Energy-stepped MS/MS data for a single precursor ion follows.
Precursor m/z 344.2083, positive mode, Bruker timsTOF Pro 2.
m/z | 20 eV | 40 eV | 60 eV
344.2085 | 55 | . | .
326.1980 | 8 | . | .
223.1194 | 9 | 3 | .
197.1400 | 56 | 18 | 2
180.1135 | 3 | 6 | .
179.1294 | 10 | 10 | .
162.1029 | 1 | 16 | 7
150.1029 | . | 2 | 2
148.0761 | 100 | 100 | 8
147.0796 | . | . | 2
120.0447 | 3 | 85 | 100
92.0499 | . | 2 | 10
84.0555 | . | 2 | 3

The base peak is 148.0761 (C9H10NO+) when the collision energy is low and 120.0447 (C7H6NO+) when it is high.
adduct: [M+H]+
formula: C18H25N5O2
smiles: Cn1cnnc1C1CC(O)C(CNC(=O)c2cc[nH]c2C2CCC2)C1
